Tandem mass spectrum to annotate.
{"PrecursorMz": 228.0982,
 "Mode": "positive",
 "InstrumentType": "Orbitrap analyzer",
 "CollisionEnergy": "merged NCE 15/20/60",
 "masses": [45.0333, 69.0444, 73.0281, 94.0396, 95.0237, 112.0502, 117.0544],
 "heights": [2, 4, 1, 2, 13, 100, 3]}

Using [M+H]+, the arithmetic 228.0982 - 1.0073 gives 227.0909 Da for M.
Within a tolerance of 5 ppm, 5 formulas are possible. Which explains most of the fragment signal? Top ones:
C9H13N3O4 +1.4 ppm, 100%
C7H15F2N3OS +2.4 ppm, 5%
C10H9N7 -4.5 ppm, 5%
m/z 112.0502 is explained by C9H13N3O4 as C4H6N3O+; no subformula of C10H9N7 matches it.
C9H13N3O4 (+1.4 ppm, RDBE 5) gives the best fit to the product ions.
Main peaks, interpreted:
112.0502 C4H6N3O+, loss of C5H8O3
95.0237 C4H3N2O+, loss of C5H11NO3
69.0444 C3H5N2+, loss of C6H9NO4
Structure: Nc1ccn(C2CC(O)C(CO)O2)c(=O)n1 (C9H13N3O4).
Which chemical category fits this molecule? Pyrimidine 2-deoxyribonucleosides
